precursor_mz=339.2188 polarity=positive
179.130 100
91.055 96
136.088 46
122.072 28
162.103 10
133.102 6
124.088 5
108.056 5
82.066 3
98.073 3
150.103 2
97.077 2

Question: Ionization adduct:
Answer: [M+H]+
Question: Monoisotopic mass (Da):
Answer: 338.2107
Question: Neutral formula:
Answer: C20H26N4O
Question: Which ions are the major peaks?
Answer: 179.130 C9H15N4+, 162.103 C9H12N3+, 136.088 C7H10N3+, 122.072 C6H8N3+, 91.055 C7H7+
Question: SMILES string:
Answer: c1cccc(C(CCC)C(=O)N2CCCN(c3cccnn3)CC2)c1
Question: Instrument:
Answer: Bruker timsTOF Pro 2
Question: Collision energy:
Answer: 40 eV
Question: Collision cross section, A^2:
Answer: 175.0
